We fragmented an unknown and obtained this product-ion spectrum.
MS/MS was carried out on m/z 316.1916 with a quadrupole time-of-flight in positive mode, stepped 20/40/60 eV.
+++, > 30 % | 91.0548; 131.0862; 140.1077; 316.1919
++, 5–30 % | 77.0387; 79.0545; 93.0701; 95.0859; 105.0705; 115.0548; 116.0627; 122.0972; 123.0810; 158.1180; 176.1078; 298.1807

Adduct [M+H]+ -> M = 316.1916 - 1.0073 = 315.1843 Da
My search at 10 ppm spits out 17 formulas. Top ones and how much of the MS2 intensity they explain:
C12H25N7OS +0.6 ppm, 89%
C19H25NO3 +2.8 ppm, 100%
C13H26N5O2P +6.1 ppm, 96%
C12H22FN7O2 +7.7 ppm, 96%
C14H23F2N5O -8.7 ppm, 89%
Fragment-based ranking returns C19H25NO3; error = +2.8 ppm, RDBE = 8.
Reading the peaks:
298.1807 C19H24NO2+, loss of water (H2O)
140.1077 C8H14NO+, loss of C11H12O2
131.0862 C10H11+, loss of C9H15NO3
123.0810 C8H11O+, loss of C11H15NO2
116.0627 C9H8+, loss of C10H18NO3
115.0548 C9H7+, loss of C10H19NO3
91.0548 C7H7+, loss of C12H19NO3; benzyl/tropylium
Confirmed: O=C(Cc1cccc(C2CC2)c1)NC1CC(O)C12CCOCC2 (C19H25NO3).
